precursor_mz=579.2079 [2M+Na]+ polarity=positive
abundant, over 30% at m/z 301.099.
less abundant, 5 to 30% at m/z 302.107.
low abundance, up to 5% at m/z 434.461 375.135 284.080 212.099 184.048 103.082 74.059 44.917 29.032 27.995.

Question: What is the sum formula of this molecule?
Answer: C14H18N2O2S
Question: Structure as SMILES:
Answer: CCC1C(=O)NCCN1C(=O)CSc1ccccc1
Question: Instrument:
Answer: Bruker timsTOF Pro 2
Question: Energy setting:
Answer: 20 eV
Question: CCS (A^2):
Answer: 277.1
